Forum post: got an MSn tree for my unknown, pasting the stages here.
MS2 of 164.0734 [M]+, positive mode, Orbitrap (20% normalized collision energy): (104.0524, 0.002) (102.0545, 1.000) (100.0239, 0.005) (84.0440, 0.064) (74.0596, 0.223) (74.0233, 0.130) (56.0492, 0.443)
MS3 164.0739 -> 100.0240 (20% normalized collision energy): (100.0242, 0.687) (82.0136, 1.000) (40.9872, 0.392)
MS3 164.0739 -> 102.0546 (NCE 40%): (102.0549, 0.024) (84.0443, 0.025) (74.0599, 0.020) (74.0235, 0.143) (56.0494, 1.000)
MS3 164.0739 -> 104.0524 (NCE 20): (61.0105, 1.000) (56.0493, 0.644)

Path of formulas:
C6H14NO2S+ -(C2H6S)-> C4H8NO2+
C6H14NO2S+ -(C2H4O2)-> C4H10NS+
- Neutral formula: C6H14NO2S+
- NP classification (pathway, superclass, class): Amino acids and Peptides / Small peptides / Aminoacids
- Which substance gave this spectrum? S-Methyl-L-methionine
- SMILES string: [S+](C)(C)CCC(N)C(=O)O
